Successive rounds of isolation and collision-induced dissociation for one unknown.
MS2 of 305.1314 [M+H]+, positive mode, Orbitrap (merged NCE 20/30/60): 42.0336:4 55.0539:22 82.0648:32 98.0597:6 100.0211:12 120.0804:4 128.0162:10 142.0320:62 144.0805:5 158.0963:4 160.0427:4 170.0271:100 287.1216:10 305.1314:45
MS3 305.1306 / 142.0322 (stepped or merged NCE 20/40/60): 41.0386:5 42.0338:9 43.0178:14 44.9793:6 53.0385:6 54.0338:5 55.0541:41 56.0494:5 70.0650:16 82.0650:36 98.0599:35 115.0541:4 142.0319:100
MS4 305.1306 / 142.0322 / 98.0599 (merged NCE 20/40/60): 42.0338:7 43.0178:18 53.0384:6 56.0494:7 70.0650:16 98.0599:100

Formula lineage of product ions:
C16H21N2O2S+, minus C10H13NO gives C6H8NOS+, minus CS gives C5H8NO+
{"formula": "C16H20N2O2S", "smiles": "CCc1cccc(C)c1NC(=O)CSc1nc(C)c(C)o1", "name": "2-[(4,5-dimethyl-1,3-oxazol-2-yl)sulfanyl]-N-(2-ethyl-6-methylphenyl)acetamide"}
